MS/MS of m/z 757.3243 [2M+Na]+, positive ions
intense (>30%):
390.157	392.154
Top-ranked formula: C18H26ClN3O3
Parent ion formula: C36H52Cl2N6NaO6+
Which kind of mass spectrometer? Bruker timsTOF Pro 2
Which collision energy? 40 eV
CCS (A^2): 274.6
